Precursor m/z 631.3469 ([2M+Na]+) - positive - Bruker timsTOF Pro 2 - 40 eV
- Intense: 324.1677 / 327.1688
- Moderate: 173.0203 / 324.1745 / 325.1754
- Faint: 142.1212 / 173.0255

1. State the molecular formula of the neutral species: C17H24N2O3
2. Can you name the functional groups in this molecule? amide; phenol; methoxy; tertiary amine; benzene ring; piperidine
3. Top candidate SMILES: c1cc(OC)c(O)c(C(=O)NCC2CCN(C3CC3)CC2)c1
